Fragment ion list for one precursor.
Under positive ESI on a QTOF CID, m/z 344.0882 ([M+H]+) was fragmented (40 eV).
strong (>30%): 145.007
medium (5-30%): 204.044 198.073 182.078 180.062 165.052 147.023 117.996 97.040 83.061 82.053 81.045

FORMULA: C14H15F2N3O3S
GROUPS: alcohol, sulfonamide, benzene ring, pyrrolidine, pyrazole, aryl fluoride
SMILES: Cn1cc(S(=O)(=O)N2CC(O)CC2c2cc(F)ccc2F)cn1
